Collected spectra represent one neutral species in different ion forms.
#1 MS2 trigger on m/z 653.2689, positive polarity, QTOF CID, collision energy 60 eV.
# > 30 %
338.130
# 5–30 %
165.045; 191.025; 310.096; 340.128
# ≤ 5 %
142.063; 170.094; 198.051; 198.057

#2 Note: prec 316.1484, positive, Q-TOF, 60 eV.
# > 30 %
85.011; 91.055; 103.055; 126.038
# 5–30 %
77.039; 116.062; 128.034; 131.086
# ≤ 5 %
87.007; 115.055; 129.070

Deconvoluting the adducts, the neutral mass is 315.1398 from 653.2689 as [2M+Na]+, 315.1411 from 316.1484 as [M+H]+.
What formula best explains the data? C17H21N3OS
Annotate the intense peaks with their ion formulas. from the [2M+Na]+ precursor, 338.130 C17H21N3NaOS+; 191.025 C7H8N2NaOS+; 170.094 C10H13NNa+; 165.045 C6H10N2NaS+; 142.063 C8H9NNa+
Predicted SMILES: Cc1nc(C(C)NC(=O)NC2(c3ccccc3)CCC2)cs1
